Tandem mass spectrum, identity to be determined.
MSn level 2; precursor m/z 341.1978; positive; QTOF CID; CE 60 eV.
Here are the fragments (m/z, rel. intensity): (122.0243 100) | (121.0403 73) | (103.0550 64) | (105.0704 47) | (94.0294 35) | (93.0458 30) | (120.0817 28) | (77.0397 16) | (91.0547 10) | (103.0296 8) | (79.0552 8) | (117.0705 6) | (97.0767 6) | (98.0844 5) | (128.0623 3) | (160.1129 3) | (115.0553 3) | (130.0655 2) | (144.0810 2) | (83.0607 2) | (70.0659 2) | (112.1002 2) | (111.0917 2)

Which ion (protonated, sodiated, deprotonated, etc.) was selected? [M+H]+
What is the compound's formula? C19H24N4O2
What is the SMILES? Oc1ncccc1C(=O)NC(CN1CCN(C)CC1)c1ccccc1
